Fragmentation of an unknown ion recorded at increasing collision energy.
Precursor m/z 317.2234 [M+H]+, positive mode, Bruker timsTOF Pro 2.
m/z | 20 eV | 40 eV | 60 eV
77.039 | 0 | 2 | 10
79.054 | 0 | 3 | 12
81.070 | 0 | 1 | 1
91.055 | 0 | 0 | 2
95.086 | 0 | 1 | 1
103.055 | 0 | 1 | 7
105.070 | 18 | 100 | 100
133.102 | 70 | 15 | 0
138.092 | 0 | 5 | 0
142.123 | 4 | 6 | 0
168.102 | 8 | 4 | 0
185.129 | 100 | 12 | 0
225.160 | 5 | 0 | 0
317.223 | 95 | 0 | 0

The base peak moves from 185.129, C9H17N2O2+, at the lowest energy to 105.070, C8H9+, at the highest.
Which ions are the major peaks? 185.129 C9H17N2O2+; 133.102 C10H13+; 105.070 C8H9+; 79.054 C6H7+
Based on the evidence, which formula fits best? C19H28N2O2
Give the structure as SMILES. CCC(NC(=O)N1CCC2(CCOCC2)C1)c1ccc(C)cc1
